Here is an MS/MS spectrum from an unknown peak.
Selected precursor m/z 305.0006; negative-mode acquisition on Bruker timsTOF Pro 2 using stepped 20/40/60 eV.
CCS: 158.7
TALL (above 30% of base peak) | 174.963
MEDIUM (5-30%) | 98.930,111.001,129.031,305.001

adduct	[M-H]-
neutral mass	306.0077
precursor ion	C10H10ClN2O5S-
fragments	174.963 C6H4ClO2S-, 129.031 C4H5N2O3-, 111.001 C6H4Cl-
formula	C10H11ClN2O5S
rdbe	6
groups	carboxylic acid; amide; sulfonamide; benzene ring; aryl chloride
smiles	O=C(O)CNC(=O)CNS(=O)(=O)c1ccccc1Cl
name	2-[2-(2-chlorobenzenesulfonamido)acetamido]acetic acid
